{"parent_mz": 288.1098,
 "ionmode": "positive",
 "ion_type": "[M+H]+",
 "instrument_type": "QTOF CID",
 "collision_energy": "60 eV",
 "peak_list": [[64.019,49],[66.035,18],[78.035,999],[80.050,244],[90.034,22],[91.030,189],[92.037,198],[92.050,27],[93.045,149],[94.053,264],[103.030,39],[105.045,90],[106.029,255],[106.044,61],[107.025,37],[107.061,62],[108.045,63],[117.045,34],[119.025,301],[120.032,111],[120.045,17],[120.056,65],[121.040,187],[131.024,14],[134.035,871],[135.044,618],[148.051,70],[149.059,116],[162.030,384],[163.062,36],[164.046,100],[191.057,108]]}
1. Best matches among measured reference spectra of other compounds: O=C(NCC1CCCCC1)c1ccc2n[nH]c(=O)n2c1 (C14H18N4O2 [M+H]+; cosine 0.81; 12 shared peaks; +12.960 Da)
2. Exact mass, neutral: 287.1018
3. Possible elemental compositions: C10H14FN5O4 (-1.6 ppm), C13H13N5O3 (+2.4 ppm), C9H21NO7S (-4.7 ppm); 29 CHNOPSFCl formulas within 10 ppm
4. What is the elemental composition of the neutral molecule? C13H13N5O3
5. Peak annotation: 162.030 C7H4N3O2+; 134.035 C6H4N3O+; 119.025 C6H3N2O+; 106.029 C6H4NO+; 94.053 C5H6N2+; 92.037 C5H4N2+; 80.050 C5H6N+; 78.035 C5H4N+
6. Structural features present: amide, lactam, pyridine
7. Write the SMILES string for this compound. O=C(c1ccc2n[nH]c(=O)n2c1)N1CC(=O)N(C2CC2)C1
8. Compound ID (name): 3-cyclopropyl-1-{3-oxo-2H,3H-[1,2,4]triazolo[4,3-a]pyridine-6-carbonyl}imidazolidin-4-one
